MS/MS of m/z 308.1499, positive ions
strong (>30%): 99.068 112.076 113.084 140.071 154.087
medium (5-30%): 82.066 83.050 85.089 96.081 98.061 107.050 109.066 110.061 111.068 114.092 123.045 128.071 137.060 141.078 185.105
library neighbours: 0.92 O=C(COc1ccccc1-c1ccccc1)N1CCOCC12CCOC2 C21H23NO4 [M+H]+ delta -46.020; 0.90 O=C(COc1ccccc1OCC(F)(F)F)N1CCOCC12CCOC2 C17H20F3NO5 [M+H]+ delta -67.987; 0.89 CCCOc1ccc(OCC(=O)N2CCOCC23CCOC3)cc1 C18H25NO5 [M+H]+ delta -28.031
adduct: [M+H]+
neutral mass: 307.1420
formula: C16H21NO5
groups: amide; methoxy; benzene ring; morpholine
smiles: COc1ccc(OCC(=O)N2CCOCC23CCOC3)cc1
instrument: Bruker timsTOF Pro 2
collision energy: 40 eV
ccs: 169.0
